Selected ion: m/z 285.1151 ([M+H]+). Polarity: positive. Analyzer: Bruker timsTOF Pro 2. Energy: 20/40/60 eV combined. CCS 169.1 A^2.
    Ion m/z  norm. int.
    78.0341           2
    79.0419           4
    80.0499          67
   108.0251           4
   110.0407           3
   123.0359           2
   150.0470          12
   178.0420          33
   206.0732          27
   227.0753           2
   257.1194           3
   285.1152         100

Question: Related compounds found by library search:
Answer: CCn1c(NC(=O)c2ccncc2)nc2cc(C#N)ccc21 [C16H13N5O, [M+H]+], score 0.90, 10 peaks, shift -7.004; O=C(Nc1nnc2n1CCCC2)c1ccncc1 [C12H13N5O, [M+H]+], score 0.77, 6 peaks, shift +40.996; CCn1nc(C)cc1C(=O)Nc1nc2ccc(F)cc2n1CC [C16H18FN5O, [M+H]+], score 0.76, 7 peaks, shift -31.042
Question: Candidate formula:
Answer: C15H13FN4O
Question: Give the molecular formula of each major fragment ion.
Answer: 206.0732 C10H9FN3O+, 178.0420 C8H5FN3O+, 80.0499 C5H6N+
Question: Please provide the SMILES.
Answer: O=C(Nc1nc2cc(F)ccc2n1CC)c1ccncc1
